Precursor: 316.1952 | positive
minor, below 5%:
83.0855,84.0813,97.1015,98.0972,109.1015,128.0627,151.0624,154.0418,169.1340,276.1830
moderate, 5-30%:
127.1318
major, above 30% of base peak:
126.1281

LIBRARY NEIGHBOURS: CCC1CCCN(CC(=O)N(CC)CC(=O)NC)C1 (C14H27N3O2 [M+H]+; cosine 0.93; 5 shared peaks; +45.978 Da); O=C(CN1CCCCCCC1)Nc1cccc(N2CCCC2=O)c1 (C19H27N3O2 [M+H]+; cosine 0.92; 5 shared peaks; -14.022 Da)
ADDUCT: [M+H]+
CANDIDATE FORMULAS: C12H28F2N3O2P (-2.5 ppm), C14H23F2N5O (+2.7 ppm), C11H27F2N5OS (-8.0 ppm); 13 CHNOPSFCl formulas within 10 ppm
FORMULA: C14H23F2N5O
FRAGMENTS: 126.1281 C8H16N+, 109.1015 C8H13+
SMILES: Cn1ncc(NC(=O)NC2CCNCC(C)(C)C2)c1C(F)F
INSTRUMENT: Bruker timsTOF Pro 2
COLLISION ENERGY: 40 eV
CCS: 172.5
